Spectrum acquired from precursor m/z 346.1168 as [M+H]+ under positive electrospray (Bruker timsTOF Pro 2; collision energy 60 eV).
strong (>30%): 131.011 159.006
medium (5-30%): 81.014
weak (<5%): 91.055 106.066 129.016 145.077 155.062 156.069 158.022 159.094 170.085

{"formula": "C18H14F3N3O", "groups": "amide, benzene ring, pyrazole, aryl fluoride", "smiles": "Cc1ccc(-n2nc(C)cc2NC(=O)c2c(F)cc(F)cc2F)cc1"}
